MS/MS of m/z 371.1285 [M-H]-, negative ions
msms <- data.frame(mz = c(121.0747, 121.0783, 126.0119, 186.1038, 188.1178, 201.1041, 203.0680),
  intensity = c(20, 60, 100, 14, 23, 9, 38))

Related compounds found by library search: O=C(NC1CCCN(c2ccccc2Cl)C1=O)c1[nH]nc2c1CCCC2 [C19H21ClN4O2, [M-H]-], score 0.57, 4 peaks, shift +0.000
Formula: C19H21ClN4O2
Which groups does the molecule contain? lactam; urea; benzene ring; pyridine; aryl chloride
Translate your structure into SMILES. Cc1ccc(NC(=O)NC2CCCN(c3ccccc3Cl)C2=O)c(C)n1
What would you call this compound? 1-[1-(2-chlorophenyl)-2-oxopiperidin-3-yl]-3-(2,6-dimethylpyridin-3-yl)urea
Instrument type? Bruker timsTOF Pro 2
Which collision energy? 40 eV
Collision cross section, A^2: 192.3
